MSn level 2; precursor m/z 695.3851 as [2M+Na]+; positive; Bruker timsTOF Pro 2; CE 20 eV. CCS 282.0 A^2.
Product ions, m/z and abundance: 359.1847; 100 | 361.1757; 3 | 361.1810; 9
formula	C17H28N4OS
